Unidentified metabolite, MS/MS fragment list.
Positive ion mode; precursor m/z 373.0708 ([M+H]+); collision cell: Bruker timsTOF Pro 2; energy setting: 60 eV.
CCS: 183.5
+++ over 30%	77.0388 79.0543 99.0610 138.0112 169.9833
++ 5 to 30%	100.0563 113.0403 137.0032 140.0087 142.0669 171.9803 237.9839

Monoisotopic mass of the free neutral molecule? 372.0623. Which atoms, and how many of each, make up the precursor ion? C15H16ClF2N4OS+. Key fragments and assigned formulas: 237.9839 C9H5ClN3OS+; 142.0669 C7H9FNO+; 100.0563 C5H7FN+; 99.0610 C6H8F+; 79.0543 C6H7+; 77.0388 C6H5+. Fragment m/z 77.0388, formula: C6H5+. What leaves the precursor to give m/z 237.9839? C6H11F2N. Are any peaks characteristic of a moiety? 77.0388 = phenyl. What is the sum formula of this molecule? C15H15ClF2N4OS. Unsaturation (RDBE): 9. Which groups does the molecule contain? urea, benzene ring, aryl chloride. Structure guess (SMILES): O=C(Nc1nc(-c2ccccc2Cl)ns1)N1CCCC(F)(F)CC1.
